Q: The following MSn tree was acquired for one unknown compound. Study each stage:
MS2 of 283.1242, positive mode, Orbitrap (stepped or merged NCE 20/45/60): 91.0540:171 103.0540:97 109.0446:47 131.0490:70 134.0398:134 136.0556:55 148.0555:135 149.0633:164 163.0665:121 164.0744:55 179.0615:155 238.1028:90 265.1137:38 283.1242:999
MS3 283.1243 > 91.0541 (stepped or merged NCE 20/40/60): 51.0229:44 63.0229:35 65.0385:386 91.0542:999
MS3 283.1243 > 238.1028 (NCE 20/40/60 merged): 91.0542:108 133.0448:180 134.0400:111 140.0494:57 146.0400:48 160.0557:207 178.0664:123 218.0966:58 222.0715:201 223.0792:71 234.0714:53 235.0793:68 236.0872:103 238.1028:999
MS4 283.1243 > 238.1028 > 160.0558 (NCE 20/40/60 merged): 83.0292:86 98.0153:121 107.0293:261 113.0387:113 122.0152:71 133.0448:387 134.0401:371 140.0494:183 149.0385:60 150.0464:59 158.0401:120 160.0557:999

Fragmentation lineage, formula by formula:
C17H16FN2O+ -(C10H9FN2O)-> C7H7+
C17H16FN2O+ -(CH3NO)-> C16H13FN+ -(C6H6)-> C10H7FN+
Which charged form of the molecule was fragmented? [M+H]+
Q: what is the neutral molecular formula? C17H15FN2O
Best-matching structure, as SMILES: c1ccc(CC2N=C(C)c3cc(F)ccc3NC2=O)cc1
